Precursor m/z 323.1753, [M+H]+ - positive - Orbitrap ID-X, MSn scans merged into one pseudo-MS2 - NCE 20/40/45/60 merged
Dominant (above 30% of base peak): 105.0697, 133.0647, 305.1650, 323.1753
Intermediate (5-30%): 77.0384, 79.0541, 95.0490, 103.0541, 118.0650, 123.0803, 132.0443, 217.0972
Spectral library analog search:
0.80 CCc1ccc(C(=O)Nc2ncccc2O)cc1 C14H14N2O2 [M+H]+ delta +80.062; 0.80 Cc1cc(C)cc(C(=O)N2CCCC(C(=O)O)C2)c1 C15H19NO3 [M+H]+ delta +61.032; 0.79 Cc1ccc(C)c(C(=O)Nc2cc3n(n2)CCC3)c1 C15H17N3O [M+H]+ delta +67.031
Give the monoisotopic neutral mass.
322.1681
What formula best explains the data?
C20H22N2O2
Parent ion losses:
H2O (water) to 305.1650
Best-matching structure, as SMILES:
Cc1cc(C)cc(C(=O)Nc2cccc(N3CCCCC3=O)c2)c1
